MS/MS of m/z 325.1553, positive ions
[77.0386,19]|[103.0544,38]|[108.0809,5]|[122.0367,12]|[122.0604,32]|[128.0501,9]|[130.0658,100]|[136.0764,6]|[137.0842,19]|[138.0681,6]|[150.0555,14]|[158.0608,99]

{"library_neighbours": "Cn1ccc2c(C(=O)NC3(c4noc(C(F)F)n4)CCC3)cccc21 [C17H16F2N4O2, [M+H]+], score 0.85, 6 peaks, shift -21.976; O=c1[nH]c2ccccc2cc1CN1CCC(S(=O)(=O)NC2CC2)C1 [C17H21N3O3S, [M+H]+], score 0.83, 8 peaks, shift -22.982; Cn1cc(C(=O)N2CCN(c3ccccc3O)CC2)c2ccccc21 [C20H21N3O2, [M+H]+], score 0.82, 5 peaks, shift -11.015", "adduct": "[M+H]+", "formula": "C19H20N2O3", "smiles": "COc1ccc(N(C)C(=O)c2c(C)[nH]c3ccccc23)cc1OC", "instrument": "Bruker timsTOF Pro 2", "collision_energy": "60 eV", "ccs": "180.2"}
